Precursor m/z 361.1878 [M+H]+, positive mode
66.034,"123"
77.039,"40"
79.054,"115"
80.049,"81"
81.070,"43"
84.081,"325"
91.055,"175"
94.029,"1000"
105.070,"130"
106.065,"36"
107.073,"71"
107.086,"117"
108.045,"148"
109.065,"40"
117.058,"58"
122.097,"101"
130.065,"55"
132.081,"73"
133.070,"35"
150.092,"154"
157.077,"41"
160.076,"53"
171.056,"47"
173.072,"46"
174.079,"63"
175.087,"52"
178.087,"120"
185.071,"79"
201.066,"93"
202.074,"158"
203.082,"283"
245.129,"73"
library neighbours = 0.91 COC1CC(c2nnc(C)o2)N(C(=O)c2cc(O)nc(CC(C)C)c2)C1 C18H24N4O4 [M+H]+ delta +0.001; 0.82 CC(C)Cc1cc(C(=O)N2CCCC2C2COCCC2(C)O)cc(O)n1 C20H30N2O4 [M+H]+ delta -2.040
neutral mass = 360.1798
candidate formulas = C18H24N4O4 (+2.1 ppm), C21H23F3N2 (-2.2 ppm), C16H26F2N4OS (+2.7 ppm), C18H24F4N2O (-5.4 ppm), C18H29FO4S (+9.6 ppm); 56 CHNOPSFCl formulas within 10 ppm
formula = C18H24N4O4
fragments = 203.082 C11H11N2O2+; 202.074 C11H10N2O2+; 178.087 C10H12NO2+; 150.092 C9H12NO+; 122.097 C8H12N+; 108.045 C6H6NO+; 94.029 C5H4NO+; 66.034 C4H4N+
groups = amide; alcohol; pyridine; pyrrolidine
smiles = CCc1nnc(C2CC(O)CN2C(=O)c2cc(O)nc(CC(C)C)c2)o1
instrument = Bruker timsTOF Pro 2
collision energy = 60 eV
ccs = 191.8
